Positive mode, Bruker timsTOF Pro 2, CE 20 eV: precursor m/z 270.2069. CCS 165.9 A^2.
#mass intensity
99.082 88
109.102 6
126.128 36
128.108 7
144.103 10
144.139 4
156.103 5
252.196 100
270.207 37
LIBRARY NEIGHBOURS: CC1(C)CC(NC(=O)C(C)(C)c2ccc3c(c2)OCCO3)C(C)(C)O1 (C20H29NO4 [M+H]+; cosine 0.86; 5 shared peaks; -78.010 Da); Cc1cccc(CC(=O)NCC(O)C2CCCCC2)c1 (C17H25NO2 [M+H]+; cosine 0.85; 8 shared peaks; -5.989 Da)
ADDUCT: [M+H]+
FORMULA: C15H27NO3
FRAGMENTS: 252.196 C15H26NO2+, 144.103 C7H14NO2+, 128.108 C7H14NO+, 126.128 C8H16N+, 99.082 C6H11O+
SMILES: CC1CC(C)C(C(=O)NCC(O)C2CCCCC2)O1
